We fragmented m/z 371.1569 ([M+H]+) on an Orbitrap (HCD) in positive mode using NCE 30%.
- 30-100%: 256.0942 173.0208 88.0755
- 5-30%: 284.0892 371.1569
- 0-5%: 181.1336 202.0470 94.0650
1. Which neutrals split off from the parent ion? C4H9NO (morpholine) to 284.0892
2. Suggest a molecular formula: C18H21F3N2O3
3. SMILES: O=C(c1cccc(C(F)(F)F)c1)N1CCC(C(=O)N2CCOCC2)CC1
